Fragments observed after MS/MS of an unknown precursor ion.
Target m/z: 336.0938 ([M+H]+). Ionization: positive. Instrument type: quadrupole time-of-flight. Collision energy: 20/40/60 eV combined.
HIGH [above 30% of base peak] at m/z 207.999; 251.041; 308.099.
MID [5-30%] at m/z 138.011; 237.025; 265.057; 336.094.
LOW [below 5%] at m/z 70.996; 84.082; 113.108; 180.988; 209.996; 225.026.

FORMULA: C16H18ClN3OS
SMILES: c1cc(-c2nc(CN3CCCNC(=O)C3C)cs2)ccc1Cl
